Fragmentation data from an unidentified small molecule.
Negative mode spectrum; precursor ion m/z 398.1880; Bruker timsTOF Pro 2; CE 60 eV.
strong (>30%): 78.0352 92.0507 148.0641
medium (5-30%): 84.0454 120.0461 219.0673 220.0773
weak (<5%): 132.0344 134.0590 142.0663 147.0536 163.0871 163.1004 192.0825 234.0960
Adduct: [M-H]-
Formula: C25H25N3O2
Smiles: COc1ccc(-c2[nH]c3ccccc3c2CCC(=O)NC(C)c2ccncc2)cc1
